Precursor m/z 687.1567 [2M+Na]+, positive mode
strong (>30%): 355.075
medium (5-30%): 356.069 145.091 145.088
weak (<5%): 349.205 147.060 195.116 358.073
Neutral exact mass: 332.0831
Formula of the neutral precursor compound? C16H16N2O4S
Assign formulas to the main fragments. 145.088 C10H11N+
How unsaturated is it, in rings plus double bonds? 10
2D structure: Cn1cc(S(=O)(=O)N2CC3(CC3)c3ccccc32)cc1C(=O)O
Instrument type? Bruker timsTOF Pro 2
CE: 40 eV
CCS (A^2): 257.6
